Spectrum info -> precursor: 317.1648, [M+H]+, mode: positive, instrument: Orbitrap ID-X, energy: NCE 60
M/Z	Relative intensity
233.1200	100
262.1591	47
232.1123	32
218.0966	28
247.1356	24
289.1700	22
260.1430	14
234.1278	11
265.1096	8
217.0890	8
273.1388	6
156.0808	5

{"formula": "C21H20N2O", "smiles": "Cc1ccc(-c2cc(C(=O)NC3CC3)c3ccccc3n2)c(C)c1"}
